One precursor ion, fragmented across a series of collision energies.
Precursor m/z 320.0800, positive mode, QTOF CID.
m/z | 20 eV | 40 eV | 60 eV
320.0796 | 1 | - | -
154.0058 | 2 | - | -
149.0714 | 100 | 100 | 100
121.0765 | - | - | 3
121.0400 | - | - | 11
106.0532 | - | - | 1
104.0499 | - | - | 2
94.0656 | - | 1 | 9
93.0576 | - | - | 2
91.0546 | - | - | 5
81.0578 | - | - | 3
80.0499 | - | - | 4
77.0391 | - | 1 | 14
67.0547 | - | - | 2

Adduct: [M+H]+
Formula: C15H14ClN3O3
Smiles: O=C(O)c1cc(Cl)cc(NC(=O)c2n[nH]c3c2CCCC3)c1
Name: 3-chloro-5-(4,5,6,7-tetrahydro-1H-indazole-3-amido)benzoic acid
